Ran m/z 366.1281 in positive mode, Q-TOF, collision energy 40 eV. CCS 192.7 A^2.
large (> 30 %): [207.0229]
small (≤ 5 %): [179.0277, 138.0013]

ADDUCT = [M+H]+
CANDIDATE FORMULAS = C14H25Cl2N5S (+0.1 ppm), C20H19N3O2S (+2.8 ppm), C10H25Cl2N5O5 (-6.7 ppm), C9H25ClFN7OS2 (-7.2 ppm), C17H15N7O3 (-7.7 ppm); 100 CHNOPSFCl formulas within 10 ppm
FORMULA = C20H19N3O2S
FRAGMENTS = 179.0277 C8H7N2OS+
RDBE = 13
SMILES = Cc1nc2sc(C(=O)N3CC=C(c4ccccc4)CC3)c(C)c2c(=O)[nH]1
